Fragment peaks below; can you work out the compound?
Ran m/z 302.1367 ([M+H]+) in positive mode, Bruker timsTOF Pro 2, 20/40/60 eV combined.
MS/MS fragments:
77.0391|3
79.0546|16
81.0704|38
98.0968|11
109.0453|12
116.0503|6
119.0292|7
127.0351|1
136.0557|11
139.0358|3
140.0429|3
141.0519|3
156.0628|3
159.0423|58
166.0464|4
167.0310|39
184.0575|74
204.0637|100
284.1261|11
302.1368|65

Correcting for [M+H]+, the parent compound comes out at 302.1367 - 1.0073 = 301.1294 Da.
formula_candidates=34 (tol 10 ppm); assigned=C15H18F3NO2; error=+1.5 ppm; rdbe=6
Main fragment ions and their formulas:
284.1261 C15H17F3NO+, loss of water (H2O)
204.0637 C9H9F3NO+, loss of C6H10O
166.0464 C9H6F2N+, loss of C6H13FO2
159.0423 C8H6F3+, loss of C7H13NO2
119.0292 C8H4F+, loss of C7H15F2NO2
109.0453 C7H6F+, loss of C8H13F2NO2
98.0968 C6H12N+, loss of C9H7F3O2
81.0704 C6H9+, loss of C9H10F3NO2
79.0546 C6H7+, loss of C9H12F3NO2
Fragment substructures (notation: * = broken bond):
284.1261 *C1CCC(NC(=O)Cc2cccc(C(F)(F)F)c2)CC1
204.0637 *NC(=O)Cc1cccc(C(F)(F)F)c1
159.0423 *Cc1cccc(C(F)(F)F)c1
98.0968 *NC1CCC(*)CC1
The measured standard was N-(4-hydroxycyclohexyl)-2-[3-(trifluoromethyl)phenyl]acetamide (C15H18F3NO2), SMILES O=C(Cc1cccc(C(F)(F)F)c1)NC1CCC(O)CC1.
